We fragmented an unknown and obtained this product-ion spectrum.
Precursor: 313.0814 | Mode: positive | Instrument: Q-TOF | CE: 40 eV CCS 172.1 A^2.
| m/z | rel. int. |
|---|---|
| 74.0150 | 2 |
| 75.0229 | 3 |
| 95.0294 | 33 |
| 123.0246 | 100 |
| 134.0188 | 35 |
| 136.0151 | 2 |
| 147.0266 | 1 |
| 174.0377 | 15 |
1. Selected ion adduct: [M+H]+
2. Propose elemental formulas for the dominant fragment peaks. 174.0377 C10H8NS+; 123.0246 C7H4FO+; 95.0294 C6H4F+; 75.0229 C6H3+
3. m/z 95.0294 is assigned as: C6H4F+
4. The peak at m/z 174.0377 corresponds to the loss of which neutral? C7H6FNO
5. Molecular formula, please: C17H13FN2OS
6. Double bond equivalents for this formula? 12
7. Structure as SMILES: O=C(NCc1nc(-c2ccccc2)cs1)c1ccc(F)cc1
8. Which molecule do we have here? 4-fluoro-N-[(4-phenyl-1,3-thiazol-2-yl)methyl]benzamide
